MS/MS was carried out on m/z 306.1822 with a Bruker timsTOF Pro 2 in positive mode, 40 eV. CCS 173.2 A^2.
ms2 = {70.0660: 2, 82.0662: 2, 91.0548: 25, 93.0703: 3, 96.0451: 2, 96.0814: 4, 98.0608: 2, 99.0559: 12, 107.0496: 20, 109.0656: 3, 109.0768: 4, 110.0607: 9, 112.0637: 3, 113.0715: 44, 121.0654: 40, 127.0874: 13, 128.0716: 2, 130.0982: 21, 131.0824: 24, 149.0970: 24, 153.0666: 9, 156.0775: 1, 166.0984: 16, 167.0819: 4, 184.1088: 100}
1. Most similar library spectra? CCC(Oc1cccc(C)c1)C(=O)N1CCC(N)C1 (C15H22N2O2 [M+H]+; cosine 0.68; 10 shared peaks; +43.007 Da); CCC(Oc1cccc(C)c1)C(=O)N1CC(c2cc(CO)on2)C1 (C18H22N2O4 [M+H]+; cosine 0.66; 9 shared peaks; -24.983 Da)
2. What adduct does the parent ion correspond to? [M+H]+
3. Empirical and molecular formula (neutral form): C16H23N3O3
4. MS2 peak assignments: 184.1088 C8H14N3O2+, 166.0984 C8H12N3O+, 149.0970 C10H13O+, 130.0982 C5H12N3O+, 121.0654 C8H9O+, 113.0715 C5H9N2O+, 107.0496 C7H7O+, 91.0548 C7H7+
5. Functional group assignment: amide; urea; benzene ring
6. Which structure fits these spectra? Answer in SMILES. N(C)C(=O)NC1CN(C(=O)C(CC)Oc2ccccc2C)C1
